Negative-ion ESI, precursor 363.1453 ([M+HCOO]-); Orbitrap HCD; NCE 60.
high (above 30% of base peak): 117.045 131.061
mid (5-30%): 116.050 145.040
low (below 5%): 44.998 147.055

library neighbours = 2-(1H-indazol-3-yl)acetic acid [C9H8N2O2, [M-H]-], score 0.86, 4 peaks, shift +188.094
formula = C19H18N4O
fragments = 131.061 C8H7N2-, 116.050 C8H6N-
